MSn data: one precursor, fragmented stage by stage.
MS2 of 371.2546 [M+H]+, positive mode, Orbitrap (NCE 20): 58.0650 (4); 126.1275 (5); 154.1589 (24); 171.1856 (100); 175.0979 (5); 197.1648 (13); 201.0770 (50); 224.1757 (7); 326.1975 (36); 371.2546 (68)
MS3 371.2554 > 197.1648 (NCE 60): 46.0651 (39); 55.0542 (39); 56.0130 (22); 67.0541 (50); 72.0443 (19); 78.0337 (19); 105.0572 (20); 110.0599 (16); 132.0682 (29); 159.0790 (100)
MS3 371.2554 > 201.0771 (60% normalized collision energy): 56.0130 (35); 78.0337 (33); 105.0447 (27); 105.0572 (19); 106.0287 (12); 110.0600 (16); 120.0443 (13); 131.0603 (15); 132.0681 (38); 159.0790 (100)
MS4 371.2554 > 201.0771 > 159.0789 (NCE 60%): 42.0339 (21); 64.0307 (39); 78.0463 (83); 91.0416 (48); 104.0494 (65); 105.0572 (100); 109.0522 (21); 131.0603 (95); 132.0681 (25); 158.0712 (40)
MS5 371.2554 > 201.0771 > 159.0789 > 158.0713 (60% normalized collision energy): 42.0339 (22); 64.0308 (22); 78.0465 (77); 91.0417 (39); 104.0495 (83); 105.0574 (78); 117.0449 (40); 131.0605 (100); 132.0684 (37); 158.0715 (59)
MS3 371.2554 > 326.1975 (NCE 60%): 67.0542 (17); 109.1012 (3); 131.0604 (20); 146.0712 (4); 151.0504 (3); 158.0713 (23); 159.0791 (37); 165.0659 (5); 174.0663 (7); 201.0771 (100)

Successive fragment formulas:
C20H31N6O+ -(C9H10N4)-> C11H21N2O+
C20H31N6O+ -(C10H22N2)-> C10H9N4O+ -(CNO)-> C9H9N3+ -(H)-> C9H8N3+
C20H31N6O+ -(C2H7N)-> C18H24N5O+
State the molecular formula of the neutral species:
C20H30N6O
Give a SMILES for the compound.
CN(C)C(CNC(=O)NCc1ccc(-n2ccnc2)nc1)C1CCCCC1
